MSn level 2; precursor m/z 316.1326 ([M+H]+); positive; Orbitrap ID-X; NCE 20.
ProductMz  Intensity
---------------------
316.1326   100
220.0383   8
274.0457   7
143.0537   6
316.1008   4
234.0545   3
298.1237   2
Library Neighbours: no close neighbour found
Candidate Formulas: C13H21N3O4S (+0.1 ppm), C11H23FNO6P (+2.0 ppm), C16H17F4NO (+2.2 ppm); 20 CHNOPSFCl formulas within 5 ppm
Formula: C13H21N3O4S
